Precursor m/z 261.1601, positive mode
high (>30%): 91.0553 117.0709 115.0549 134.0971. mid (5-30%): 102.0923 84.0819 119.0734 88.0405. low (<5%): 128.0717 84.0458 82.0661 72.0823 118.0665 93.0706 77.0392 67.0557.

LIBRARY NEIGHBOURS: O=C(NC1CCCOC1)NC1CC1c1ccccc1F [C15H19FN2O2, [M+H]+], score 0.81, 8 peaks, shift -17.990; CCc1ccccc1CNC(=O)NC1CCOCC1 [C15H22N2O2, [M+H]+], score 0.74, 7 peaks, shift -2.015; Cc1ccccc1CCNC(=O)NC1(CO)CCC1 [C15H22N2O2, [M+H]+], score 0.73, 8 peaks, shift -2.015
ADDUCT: [M+H]+
FORMULA: C15H20N2O2
FRAGMENTS: 117.0709 C9H9+, 115.0549 C9H7+, 91.0553 C7H7+
SMILES: O=C(NC1CC1c1ccccc1)N(CCO)C1CC1
INSTRUMENT: Bruker timsTOF Pro 2
COLLISION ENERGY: 40 eV
